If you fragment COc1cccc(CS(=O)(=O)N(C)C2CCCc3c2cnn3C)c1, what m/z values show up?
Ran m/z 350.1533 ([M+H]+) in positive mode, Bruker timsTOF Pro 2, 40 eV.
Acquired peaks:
135.092, 100% C8H11N2+
150.103, 64% C8H12N3+
121.066, 50% C8H9O+
137.097, 47%
136.090, 44%
108.070, 19%
133.076, 18% C8H9N2+
164.119, 16% C9H14N3+
